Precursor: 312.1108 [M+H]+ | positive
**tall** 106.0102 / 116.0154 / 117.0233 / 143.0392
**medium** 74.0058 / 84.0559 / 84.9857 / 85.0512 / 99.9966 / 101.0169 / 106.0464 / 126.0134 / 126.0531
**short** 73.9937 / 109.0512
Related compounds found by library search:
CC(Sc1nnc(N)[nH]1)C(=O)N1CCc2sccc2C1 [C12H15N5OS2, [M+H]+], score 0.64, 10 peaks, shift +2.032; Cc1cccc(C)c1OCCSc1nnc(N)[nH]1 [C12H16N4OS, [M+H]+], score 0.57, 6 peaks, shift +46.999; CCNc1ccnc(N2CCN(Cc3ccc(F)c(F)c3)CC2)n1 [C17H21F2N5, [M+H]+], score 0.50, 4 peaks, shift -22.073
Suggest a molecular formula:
C10H16F3N5OS
SMILES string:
N(CC(F)(F)F)C(=O)C(C)Sc1nnc(N)n1C(C)C
Instrument:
Bruker timsTOF Pro 2
Energy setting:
60 eV
Collision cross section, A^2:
166.1
